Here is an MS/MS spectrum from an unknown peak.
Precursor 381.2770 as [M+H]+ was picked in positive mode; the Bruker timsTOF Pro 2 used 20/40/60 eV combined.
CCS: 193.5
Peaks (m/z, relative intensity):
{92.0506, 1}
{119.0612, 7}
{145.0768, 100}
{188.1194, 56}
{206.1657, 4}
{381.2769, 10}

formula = C22H32N6
smiles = CCN1CCCC(CN(C)Cc2cn3cc(C)ccc3n2)C1c1cnn(C)c1
